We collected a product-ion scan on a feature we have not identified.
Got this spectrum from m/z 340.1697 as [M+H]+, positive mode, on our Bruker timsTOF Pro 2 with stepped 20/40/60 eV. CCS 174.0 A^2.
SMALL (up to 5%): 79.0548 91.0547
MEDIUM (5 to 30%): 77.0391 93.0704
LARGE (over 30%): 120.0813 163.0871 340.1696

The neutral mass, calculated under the [M+H]+ assumption, is 340.1697 - 1.0073 = 339.1624 Da.
Elemental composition C16H25N3O3S (+2.2 ppm, RDBE 6), picked from 42 formulas within 10 ppm.
Interpreting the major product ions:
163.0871 C9H11N2O+, loss of C7H15NO2S
120.0813 C8H10N+, loss of C8H16N2O3S
93.0704 C7H9+, loss of C9H17N3O3S
91.0547 C7H7+, loss of C9H19N3O3S
77.0391 C6H5+, loss of C10H21N3O3S
Substructures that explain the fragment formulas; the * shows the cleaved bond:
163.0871 *C(=O)NCc1ccc(C)c(C)n1
120.0813 *Cc1ccc(C)c(C)n1
Assigned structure Cc1ccc(CNC(=O)N2CCC(C)(C)S(=O)(=O)CC2)nc1C; molecular formula C16H25N3O3S.
